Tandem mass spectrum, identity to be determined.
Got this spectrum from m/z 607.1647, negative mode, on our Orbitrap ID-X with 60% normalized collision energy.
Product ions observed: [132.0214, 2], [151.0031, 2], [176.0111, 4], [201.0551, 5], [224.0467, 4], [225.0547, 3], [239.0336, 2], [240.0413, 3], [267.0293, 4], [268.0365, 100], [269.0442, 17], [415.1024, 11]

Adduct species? [M+HCOO]-. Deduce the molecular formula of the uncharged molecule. C27H30O13. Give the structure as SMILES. CC1OC(Oc2ccc(-c3coc4cc(OC5OC(C)C(O)C(O)C5O)cc(O)c4c3=O)cc2)C(O)C(O)C1O. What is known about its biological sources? Kitasatospora kifunensis.
